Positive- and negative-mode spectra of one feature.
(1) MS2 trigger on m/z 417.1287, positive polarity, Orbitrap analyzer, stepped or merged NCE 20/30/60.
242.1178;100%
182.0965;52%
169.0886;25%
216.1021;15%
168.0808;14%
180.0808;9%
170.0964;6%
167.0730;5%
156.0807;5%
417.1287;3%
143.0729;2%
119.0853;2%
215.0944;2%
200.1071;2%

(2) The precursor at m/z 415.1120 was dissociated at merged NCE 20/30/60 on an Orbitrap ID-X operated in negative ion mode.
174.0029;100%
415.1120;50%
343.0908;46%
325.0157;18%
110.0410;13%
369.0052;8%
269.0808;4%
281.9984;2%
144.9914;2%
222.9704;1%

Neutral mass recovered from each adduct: 416.1214 from 417.1287 as [M+H]+, 416.1193 from 415.1120 as [M-H]-.
1. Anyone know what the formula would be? C21H21FN2O4S
2. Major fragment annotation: from the [M+H]+ precursor, 242.1178 C15H16NO2+; 216.1021 C13H14NO2+; 182.0965 C13H12N+; 180.0808 C13H10N+; 168.0808 C12H10N+
3. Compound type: Carbazoles
4. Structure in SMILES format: O=C(O)CCn1c2c(c3ccccc31)CC(NS(=O)(=O)c1ccc(F)cc1)CC2
5. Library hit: Ramatroban
